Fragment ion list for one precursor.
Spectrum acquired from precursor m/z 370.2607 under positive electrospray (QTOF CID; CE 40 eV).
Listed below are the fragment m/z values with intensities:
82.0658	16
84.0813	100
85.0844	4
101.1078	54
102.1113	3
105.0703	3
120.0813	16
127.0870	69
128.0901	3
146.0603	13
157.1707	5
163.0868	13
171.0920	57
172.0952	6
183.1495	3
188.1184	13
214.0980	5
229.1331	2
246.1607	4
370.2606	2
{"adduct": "[M+H]+", "neutral_mass": "369.2529", "formula": "C21H31N5O", "name": "3-(1-tert-butylpiperidin-4-yl)-1-({3-[(1H-pyrazol-1-yl)methyl]phenyl}methyl)urea", "smiles": "CC(C)(C)N1CCC(NC(=O)NCc2cccc(Cn3cccn3)c2)CC1"}
